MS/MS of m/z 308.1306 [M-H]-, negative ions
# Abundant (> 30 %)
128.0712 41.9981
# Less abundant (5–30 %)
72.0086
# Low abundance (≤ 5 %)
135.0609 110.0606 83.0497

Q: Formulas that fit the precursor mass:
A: C16H20FNO4 (+0.8 ppm), C12H25ClN3O2P (+1.9 ppm), C13H21F2NO5 (-2.9 ppm), C11H20F5NO3 (+5.0 ppm); 15 CHNOPSFCl formulas within 5 ppm
Q: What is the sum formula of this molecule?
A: C16H20FNO4
Q: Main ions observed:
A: 128.0712 C6H10NO2-; 72.0086 C2H2NO2-; 41.9981 CNO-
Q: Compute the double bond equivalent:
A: 7
Q: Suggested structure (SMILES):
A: O=C(O)C(CNC(=O)C1CCCCO1)Cc1cccc(F)c1
Q: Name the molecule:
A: 2-[(3-fluorophenyl)methyl]-3-[(oxan-2-yl)formamido]propanoic acid
Q: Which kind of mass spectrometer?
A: Orbitrap ID-X
Q: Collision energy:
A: NCE 60%
